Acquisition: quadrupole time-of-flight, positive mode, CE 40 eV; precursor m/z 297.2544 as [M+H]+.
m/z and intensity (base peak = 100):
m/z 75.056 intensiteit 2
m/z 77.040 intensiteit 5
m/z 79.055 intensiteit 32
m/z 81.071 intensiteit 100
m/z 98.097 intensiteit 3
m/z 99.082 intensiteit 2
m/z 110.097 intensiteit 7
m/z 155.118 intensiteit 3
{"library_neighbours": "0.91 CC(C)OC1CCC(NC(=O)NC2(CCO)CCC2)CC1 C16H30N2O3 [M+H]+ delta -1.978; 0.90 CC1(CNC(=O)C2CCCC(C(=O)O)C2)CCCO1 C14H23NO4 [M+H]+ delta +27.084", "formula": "C17H32N2O2", "fragments": "110.097 C7H12N+, 98.097 C6H12N+, 81.071 C6H9+, 79.055 C6H7+, 77.040 C6H5+", "groups": "amide, tertiary amine", "name": "2-{cyclopentyl[2,2-dimethyl-3-(2-methylpropoxy)cyclobutyl]amino}acetamide", "smiles": "CC(C)COC1CC(N(CC(N)=O)C2CCCC2)C1(C)C"}
